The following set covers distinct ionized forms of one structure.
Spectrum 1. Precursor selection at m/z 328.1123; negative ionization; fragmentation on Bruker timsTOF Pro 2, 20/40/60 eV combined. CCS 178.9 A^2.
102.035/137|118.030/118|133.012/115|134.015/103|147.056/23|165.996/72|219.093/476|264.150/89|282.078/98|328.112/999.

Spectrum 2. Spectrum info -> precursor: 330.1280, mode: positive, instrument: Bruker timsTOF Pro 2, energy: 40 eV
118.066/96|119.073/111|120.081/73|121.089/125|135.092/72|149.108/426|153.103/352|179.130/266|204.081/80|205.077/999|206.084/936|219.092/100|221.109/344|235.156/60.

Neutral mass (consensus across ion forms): 329.1196 from 328.1123 as [M-H]-; 329.1207 from 330.1280 as [M+H]+
formula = C17H19N3O2S
fragments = from the [M+H]+ precursor, 149.108 C9H13N2+; 121.089 C8H11N+; 120.081 C8H10N+; 119.073 C8H9N+; 118.066 C8H8N+
smiles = Cc1ccc(NS(=O)(=O)c2ccc(C#N)cc2)c(CN(C)C)c1
